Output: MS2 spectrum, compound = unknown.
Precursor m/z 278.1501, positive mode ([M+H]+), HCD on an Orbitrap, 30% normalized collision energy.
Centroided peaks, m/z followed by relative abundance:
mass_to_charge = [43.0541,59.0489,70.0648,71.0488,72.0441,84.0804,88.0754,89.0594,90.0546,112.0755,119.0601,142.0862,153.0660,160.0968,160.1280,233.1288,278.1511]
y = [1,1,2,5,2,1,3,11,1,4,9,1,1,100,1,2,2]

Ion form [M+H]+; neutral M computed as 278.1501 - 1.0073 = 277.1428.
Considering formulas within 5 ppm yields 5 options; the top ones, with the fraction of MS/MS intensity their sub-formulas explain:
C14H19N3O3 +0.7 ppm, 100%
C11H20FN3O4 -3.5 ppm, 93%
C8H20N7O2P +4.4 ppm, 22%
Selected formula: C14H19N3O3 (error +0.7 ppm, RDBE 7).
Candidate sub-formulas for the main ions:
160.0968 C7H14NO3+, loss of C7H6N2
119.0601 C7H7N2+, loss of C7H13NO3
112.0755 C6H10NO+, loss of C8H10N2O2
88.0754 C4H10NO+, loss of C10H10N2O2
71.0488 C4H7O+, loss of C10H13N3O2
Likely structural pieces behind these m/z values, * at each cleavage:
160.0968 *CC(C)(CO)NC(=O)C(C)O
119.0601 *n1cnc2ccccc21
88.0754 *CC(C)(CO)N*
71.0488 *CC(*)(C)CO
Correct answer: CC(O)C(=O)NC(C)(CO)Cn1cnc2ccccc21 with formula C14H19N3O3
A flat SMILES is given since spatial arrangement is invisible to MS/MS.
